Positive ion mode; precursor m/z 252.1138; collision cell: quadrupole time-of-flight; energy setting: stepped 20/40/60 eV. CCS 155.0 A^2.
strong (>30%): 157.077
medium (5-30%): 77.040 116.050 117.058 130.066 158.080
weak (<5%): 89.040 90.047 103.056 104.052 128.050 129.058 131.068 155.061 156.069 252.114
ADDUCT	[M+H]+
FORMULA	C15H13N3O
PRECURSOR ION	C15H14N3O+
FRAGMENTS	157.077 C10H9N2+, 77.040 C6H5+
DIAGNOSTIC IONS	77.040 = phenyl
SMILES	O=c1ccccn1Cc1ccn(-c2ccccc2)n1
